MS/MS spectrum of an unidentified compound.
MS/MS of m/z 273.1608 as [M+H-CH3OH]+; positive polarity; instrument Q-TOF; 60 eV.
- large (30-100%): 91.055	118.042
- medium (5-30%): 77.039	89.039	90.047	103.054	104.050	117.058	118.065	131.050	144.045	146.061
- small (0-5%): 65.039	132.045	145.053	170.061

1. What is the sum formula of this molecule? C17H24N2O3
2. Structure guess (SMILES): CCC(=O)NC1CCN(C(=O)C(OC)c2ccccc2)CC1
